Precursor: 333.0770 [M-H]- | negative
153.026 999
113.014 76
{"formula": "C16H10F4N4", "rdbe": "12", "smiles": "Fc1cc(F)cc(Nc2ccnc(Nc3cc(F)cc(F)c3)n2)c1", "instrument": "Orbitrap ID-X", "collision_energy": "NCE 60"}
